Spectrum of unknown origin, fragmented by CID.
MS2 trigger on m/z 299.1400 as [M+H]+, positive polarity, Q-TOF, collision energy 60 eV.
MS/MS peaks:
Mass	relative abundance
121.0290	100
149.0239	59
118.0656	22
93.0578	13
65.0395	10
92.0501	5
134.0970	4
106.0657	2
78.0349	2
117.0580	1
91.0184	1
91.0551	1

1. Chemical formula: C17H18N2O3
2. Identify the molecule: N-[2-methyl-1-(pyridin-2-yl)propyl]-1,3-dioxaindane-5-carboxamide
3. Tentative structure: CC(C)C(NC(=O)c1ccc2c(c1)OCO2)c1ccccn1
